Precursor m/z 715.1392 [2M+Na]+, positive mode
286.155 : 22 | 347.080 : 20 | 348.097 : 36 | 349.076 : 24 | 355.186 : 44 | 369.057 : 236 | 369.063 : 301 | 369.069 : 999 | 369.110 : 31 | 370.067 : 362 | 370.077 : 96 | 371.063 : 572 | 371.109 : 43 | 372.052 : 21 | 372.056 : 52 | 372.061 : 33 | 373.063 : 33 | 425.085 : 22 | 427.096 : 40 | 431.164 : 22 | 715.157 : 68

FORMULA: C14H19ClN2O4S
INSTRUMENT: Bruker timsTOF Pro 2
COLLISION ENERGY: 20 eV
CCS: 247.4
